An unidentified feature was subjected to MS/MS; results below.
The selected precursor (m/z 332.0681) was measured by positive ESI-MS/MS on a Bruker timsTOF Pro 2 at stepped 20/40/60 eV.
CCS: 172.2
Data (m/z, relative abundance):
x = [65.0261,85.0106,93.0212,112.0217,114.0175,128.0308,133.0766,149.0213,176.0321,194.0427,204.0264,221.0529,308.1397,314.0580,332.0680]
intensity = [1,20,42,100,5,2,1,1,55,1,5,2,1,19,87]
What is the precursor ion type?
[M+H]+
Which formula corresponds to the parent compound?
C13H12F3N3O2S
Structural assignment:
O=C(NCCc1cscn1)c1cccc(OCC(F)(F)F)n1
